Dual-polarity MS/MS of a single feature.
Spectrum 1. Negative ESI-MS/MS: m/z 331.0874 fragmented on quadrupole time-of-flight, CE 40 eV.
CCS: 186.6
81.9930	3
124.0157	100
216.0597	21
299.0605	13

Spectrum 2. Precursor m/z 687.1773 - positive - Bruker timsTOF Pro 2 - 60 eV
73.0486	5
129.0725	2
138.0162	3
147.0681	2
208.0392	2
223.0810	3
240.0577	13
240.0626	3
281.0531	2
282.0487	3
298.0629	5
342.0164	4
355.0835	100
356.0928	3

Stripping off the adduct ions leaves 332.0947 from 331.0874 as [M-H]-; 332.0940 from 687.1773 as [2M+Na]+.
Elemental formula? C15H16N4O3S
Fragment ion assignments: from the [2M+Na]+ precursor, 355.0835 C15H16N4NaO3S+; 138.0162 C4H5NNaO3+
SMILES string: C1CC1(c1ccccc1)c1nnc(NC(=O)CNC(=O)OC)s1
Record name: methyl N-({[5-(1-phenylcyclopropyl)-1,3,4-thiadiazol-2-yl]carbamoyl}methyl)carbamate
